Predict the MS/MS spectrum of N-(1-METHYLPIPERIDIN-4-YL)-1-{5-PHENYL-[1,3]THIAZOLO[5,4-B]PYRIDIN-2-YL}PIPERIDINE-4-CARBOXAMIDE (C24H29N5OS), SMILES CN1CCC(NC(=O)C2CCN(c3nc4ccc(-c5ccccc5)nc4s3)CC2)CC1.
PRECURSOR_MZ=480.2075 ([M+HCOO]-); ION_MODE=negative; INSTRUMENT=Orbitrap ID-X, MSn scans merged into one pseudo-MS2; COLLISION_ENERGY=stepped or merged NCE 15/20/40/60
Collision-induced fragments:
44.998 999
226.044 649 = C12H8N3S-
294.107 113 = C17H16N3S-
320.087 26 = C18H14N3OS-
434.201 133 = C24H28N5OS-
